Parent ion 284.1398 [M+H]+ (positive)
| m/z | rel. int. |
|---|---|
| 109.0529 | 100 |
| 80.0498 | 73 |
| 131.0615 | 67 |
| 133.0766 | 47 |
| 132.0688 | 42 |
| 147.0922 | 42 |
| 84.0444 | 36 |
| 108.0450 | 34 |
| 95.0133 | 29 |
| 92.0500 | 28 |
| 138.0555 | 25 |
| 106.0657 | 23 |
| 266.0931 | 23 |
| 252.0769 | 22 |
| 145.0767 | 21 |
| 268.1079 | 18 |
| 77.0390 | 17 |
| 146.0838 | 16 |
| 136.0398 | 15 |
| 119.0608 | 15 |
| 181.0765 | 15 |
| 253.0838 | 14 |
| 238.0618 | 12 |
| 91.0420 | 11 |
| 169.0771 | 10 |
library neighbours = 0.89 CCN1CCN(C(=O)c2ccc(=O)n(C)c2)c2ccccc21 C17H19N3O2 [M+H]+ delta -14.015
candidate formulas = C16H17N3O2 (+1.6 ppm), C10H23Cl2N5 (-1.9 ppm), C11H18ClN7 (+4.6 ppm), C9H22N3O5P (+9.9 ppm); 21 CHNOPSFCl formulas within 10 ppm
formula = C16H17N3O2
precursor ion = C16H18N3O2+
fragments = 131.0615 C8H7N2+; 109.0529 C6H7NO+; 80.0498 C5H6N+
smiles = CN1CCN(C(=O)c2ccc(=O)n(C)c2)c2ccccc21
instrument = Bruker timsTOF Pro 2
collision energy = 60 eV
ccs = 166.2
